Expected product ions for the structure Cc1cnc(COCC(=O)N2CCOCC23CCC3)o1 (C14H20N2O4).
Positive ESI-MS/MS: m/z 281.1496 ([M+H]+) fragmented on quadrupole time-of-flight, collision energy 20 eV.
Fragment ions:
96.045 [100] <C5H6NO+> | 98.061 [4] <C5H8NO+> | 102.056 [9] <C4H8NO2+> | 126.056 [2] <C6H8NO2+> | 154.051 [55] <C7H8NO3+> | 186.113 [30] <C9H16NO3+> |
197.093 [20] <C9H13N2O3+> | 281.151 [30] <C14H21N2O4+>
